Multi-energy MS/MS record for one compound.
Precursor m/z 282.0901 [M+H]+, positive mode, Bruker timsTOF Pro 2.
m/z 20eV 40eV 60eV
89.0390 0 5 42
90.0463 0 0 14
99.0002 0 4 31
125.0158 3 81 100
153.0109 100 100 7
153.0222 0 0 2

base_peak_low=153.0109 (C8H6ClO+); base_peak_high=125.0158 (C7H6Cl+)
1. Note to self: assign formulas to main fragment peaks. 153.0109 C8H6ClO+; 125.0158 C7H6Cl+; 90.0463 C7H6+; 89.0390 C7H5+
2. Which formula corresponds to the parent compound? C14H16ClNO3
3. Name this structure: methyl 2-[1-(4-chloro-3-methylphenyl)-N-cyclopropylformamido]acetate
4. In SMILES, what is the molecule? COC(=O)CN(C(=O)c1ccc(Cl)c(C)c1)C1CC1
